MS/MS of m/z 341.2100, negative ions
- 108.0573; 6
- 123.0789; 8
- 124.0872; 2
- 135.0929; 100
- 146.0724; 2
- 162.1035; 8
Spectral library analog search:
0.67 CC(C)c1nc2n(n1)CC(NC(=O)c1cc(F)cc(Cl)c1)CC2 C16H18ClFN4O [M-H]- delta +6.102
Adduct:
[M-H]-
Formula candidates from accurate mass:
C18H26N6O (+1.4 ppm), C14H32ClFN4O2 (-7.3 ppm), C11H31N6O4P (+8.3 ppm), C18H31FN2OS (+9.2 ppm), C10H27FN8O4 (+9.8 ppm); 27 CHNOPSFCl formulas within 10 ppm
Formula:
C18H26N6O
What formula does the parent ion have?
C18H25N6O-
Anyone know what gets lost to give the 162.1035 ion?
C9H13N3O
Rings/DBs:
9
Which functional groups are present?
amide, pyrimidine
SMILES:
CC(C)c1nnc2n1CC(NC(=O)c1cnc(C(C)(C)C)nc1)CC2
Instrument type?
Bruker timsTOF Pro 2
CE:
60 eV
Collision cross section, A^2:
198.0
